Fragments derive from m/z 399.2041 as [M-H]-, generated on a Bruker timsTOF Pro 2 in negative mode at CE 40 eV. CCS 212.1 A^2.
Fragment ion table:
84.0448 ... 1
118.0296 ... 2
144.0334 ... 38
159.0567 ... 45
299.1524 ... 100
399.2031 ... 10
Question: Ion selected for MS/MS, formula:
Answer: C21H27N4O4-
Question: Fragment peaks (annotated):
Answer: 299.1524 C16H19N4O2-, 159.0567 C9H7N2O-, 144.0334 C8H4N2O-
Question: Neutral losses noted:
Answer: C5H8O2 (C5H8O2 (Boc group as isobutene + CO2)) to 299.1524
Question: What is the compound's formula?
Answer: C21H28N4O4
Question: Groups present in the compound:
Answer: amide; carbamate; benzene ring; piperidine
Question: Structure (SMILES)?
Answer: Cc1noc(-c2ccc(C(=O)NC3(C)CCN(C(=O)OC(C)(C)C)CC3)cc2)n1
